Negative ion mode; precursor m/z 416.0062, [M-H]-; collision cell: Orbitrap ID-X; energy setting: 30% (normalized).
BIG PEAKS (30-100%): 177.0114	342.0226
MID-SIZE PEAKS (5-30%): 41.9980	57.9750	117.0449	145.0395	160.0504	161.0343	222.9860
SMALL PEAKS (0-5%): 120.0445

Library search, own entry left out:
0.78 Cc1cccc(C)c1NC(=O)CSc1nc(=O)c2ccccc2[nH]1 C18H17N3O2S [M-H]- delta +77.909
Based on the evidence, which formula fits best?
C18H16BrN3O2S
Diagnostic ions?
41.9980 = cyanate
Suggested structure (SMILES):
Cc1cc(Br)cc(C)c1NC(=O)Cn1nc(-c2ccccc2)oc1=S
